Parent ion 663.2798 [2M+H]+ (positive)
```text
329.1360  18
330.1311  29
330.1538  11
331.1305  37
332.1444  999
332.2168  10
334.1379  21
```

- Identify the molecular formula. C17H21N3O2S
- Instrument: Bruker timsTOF Pro 2
- CE: 20 eV
- Collision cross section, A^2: 242.8
